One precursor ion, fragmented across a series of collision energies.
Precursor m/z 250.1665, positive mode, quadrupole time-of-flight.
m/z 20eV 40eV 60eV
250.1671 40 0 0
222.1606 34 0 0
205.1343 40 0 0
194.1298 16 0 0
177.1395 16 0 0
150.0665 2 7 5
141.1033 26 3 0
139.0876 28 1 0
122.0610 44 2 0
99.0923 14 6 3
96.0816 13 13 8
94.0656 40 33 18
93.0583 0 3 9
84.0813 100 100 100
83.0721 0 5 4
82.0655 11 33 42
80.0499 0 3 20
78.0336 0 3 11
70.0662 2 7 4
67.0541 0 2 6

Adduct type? [M+H]+. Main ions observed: 141.1033 C7H13N2O+, 139.0876 C7H11N2O+, 122.0610 C7H8NO+, 99.0923 C5H11N2+, 96.0816 C6H10N+, 94.0656 C6H8N+, 84.0813 C5H10N+, 82.0655 C5H8N+. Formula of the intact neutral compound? C12H19N5O. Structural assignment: NC1CCCN(C(=O)Cn2cc(C3CC3)nn2)C1.
